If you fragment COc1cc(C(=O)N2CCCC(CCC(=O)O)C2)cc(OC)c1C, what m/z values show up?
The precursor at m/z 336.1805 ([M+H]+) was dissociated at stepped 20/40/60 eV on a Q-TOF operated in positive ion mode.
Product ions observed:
INTENSE [over 30%]: 179.0712; 336.1811
MODERATE [5 to 30%]: 91.0547; 123.0810; 136.0526; 151.0763
FAINT [up to 5%]: 77.0388; 93.0701; 95.0860; 96.0821; 108.0575; 121.0288
CCS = 181.6
